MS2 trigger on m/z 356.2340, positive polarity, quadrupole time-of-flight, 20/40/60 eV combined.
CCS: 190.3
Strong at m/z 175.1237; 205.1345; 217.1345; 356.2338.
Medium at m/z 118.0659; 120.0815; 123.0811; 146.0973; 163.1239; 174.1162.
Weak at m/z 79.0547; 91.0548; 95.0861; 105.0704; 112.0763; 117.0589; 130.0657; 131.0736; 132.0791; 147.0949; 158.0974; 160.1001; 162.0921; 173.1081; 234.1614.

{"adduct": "[M+H]+", "precursor_ion": "C21H30N3O2+", "fragments": "217.1345 C13H17N2O+, 205.1345 C12H17N2O+, 175.1237 C11H15N2+, 174.1162 C11H14N2+, 163.1239 C10H15N2+, 146.0973 C10H12N+, 123.0811 C8H11O+, 120.0815 C8H10N+", "formula": "C21H29N3O2", "rdbe": "9", "groups": "amide; aniline nitrogen; benzene ring; piperazine", "smiles": "CC(=O)N1CCN(c2ccccc2CNC(=O)C2CC23CCCC3)CC1"}
